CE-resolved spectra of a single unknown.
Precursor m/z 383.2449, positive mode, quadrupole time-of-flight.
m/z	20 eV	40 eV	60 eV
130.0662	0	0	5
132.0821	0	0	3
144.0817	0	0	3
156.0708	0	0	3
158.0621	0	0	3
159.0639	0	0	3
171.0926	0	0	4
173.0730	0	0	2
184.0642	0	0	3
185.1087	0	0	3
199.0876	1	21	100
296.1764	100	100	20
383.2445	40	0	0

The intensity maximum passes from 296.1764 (C18H22N3O+) at low energy to 199.0876 (C12H11N2O+) at high energy.
Q: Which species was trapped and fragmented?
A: [M+H]+
Q: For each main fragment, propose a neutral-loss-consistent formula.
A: 296.1764 C18H22N3O+; 199.0876 C12H11N2O+
Q: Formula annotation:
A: C22H30N4O2
Q: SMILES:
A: c1cccc(C)c1-n1ncc(C(=O)N2CCCCC2CN2CCOCC2)c1C
Q: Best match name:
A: 4-({1-[5-methyl-1-(2-methylphenyl)-1H-pyrazole-4-carbonyl]piperidin-2-yl}methyl)morpholine
